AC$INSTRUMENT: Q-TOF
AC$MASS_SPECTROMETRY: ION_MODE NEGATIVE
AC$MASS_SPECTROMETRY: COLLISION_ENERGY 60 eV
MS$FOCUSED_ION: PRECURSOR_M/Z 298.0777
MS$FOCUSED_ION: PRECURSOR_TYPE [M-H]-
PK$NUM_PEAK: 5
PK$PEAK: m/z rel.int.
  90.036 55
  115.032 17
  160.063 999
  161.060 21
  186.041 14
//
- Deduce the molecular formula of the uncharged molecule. C14H13N5OS
- Annotated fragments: 160.063 C7H6N5-
- Loss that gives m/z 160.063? C7H6OS
- Output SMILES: O=C(CCc1ccsc1)Nc1nnc(-c2ccccn2)[nH]1
